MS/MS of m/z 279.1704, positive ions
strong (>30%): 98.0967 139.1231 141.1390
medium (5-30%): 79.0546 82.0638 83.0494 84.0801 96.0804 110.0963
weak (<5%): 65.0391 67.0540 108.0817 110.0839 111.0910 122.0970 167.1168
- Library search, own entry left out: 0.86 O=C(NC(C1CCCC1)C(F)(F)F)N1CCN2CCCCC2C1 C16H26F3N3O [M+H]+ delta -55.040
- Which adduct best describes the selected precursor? [M+H]+
- Exact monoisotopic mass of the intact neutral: 278.1630
- Which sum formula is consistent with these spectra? C15H22N2O3
- Fragment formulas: 141.1390 C8H17N2+; 139.1231 C8H15N2+; 98.0967 C6H12N+
- Candidate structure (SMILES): O=C(O)C1(C(=O)N2CCN3CCCCC3C2)CC=CC1
- Name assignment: 1-{octahydro-1H-pyrido[1,2-a]pyrazine-2-carbonyl}cyclopent-3-ene-1-carboxylic acid
- Which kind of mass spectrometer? Bruker timsTOF Pro 2
- Which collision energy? 60 eV
- Collision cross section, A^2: 159.2
